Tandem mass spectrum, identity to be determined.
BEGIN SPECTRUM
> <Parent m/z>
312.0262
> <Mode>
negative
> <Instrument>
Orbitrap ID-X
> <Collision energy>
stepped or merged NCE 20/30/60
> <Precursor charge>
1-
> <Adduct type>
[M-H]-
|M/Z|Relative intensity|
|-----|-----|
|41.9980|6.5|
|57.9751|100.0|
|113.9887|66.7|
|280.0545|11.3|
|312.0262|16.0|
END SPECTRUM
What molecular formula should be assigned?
C15H11N3OS2
Which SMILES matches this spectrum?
S=c1[nH]nc(CN2c3ccccc3Sc3ccccc32)o1
